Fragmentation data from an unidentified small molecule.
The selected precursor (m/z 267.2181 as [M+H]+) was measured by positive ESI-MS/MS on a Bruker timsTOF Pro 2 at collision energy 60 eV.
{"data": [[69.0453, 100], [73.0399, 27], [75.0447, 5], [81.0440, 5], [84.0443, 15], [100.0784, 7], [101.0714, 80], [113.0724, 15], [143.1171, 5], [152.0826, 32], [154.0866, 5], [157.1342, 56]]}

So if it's [M+H]+, the molecule itself is 267.2181 - 1.0073 = 266.2108 Da.
A 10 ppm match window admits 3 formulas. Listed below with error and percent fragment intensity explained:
C14H26N4O +0.6 ppm, 95%
C11H27FN4O2 -3.7 ppm, 1%
C7H23FN10 +6.4 ppm, 57%
Discriminating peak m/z 113.0724: C14H26N4O explains as C5H9N2O+; C7H23FN10 has no candidate.
Consensus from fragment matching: C14H26N4O (+0.6 ppm error, RDBE 4).
My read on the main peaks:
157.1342 C8H17N2O+, loss of C6H10N2
152.0826 C7H10N3O+, loss of C7H17N
113.0724 C5H9N2O+, loss of C9H18N2
101.0714 C4H9N2O+, loss of C10H18N2
100.0784 C5H10NO+, loss of C9H17N3
84.0443 C4H6NO+, loss of C10H21N3
81.0440 C4H5N2+, loss of C10H22N2O
69.0453 C3H5N2+, loss of C11H22N2O
Substructures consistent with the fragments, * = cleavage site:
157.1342 *NC(=O)N(CC(C)C)C(C)C
152.0826 *C(=O)NCCCn1ccnc1
101.0714 *NC(=O)N(*)C(C)C
81.0440 *Cn1ccnc1
The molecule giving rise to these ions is CC(C)CN(C(=O)NCCCn1ccnc1)C(C)C (C14H26N4O).
